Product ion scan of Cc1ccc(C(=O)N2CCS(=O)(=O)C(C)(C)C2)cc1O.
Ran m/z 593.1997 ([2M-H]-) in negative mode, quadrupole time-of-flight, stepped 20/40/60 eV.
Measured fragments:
> 30 %: 296.097 [C14H18NO4S-] | 5–30 %: 204.103 [C12H14NO2-] | ≤ 5 %: 176.072 [C10H10NO2-]
Collision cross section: 229.0
